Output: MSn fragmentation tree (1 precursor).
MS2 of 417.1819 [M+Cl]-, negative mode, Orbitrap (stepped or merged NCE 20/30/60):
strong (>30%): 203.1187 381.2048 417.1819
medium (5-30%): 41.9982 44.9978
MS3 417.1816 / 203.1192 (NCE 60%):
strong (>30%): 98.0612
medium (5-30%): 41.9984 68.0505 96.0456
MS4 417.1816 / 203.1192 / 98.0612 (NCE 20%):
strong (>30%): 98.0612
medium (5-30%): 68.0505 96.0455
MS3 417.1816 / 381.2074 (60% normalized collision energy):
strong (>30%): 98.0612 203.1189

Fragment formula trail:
C20H26ClN6O2-, minus C8H11ClN4O gives C12H15N2O-, minus C7H7N gives C5H8NO-
C20H26ClN6O2-, minus ClH gives C20H25N6O2-
Proposed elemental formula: C20H26N6O2. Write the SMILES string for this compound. Cc1nnc2n1CC(NC(=O)Nc1cccc(CN3CCCCC3=O)c1)CC2.
